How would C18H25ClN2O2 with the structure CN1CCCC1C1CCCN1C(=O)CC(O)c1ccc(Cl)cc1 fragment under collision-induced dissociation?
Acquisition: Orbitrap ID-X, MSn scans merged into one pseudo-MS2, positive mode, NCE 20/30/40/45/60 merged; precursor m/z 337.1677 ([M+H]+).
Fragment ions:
181.1335 / 100
124.1120 / 99
197.1648 / 67
102.0463 / 49
165.0102 / 49
155.1542 / 43
137.0152 / 33
96.0807 / 32
91.0541 / 24
337.1675 / 23
84.0807 / 19
75.0228 / 17
97.0885 / 17
319.1571 / 15
44.0495 / 14
76.0307 / 11
119.0491 / 10
129.0446 / 10
65.0385 / 9
50.0151 / 8
